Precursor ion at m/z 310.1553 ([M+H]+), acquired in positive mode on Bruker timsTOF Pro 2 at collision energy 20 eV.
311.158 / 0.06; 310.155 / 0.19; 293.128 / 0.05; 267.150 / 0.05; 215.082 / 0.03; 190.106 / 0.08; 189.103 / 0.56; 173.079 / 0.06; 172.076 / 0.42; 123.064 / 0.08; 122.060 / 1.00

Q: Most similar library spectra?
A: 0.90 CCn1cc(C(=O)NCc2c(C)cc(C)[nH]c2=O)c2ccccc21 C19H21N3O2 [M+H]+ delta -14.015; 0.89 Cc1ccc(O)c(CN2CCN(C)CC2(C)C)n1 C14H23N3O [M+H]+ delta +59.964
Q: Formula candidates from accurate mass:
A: C18H19N3O2 (+1.0 ppm), C13H25FNO4P (-8.1 ppm), C15H23N3O2S (-9.9 ppm); 27 CHNOPSFCl formulas within 10 ppm
Q: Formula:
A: C18H19N3O2
Q: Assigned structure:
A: CCc1[nH]ccc1C(=O)NCc1cc2ccccc2n(C)c1=O
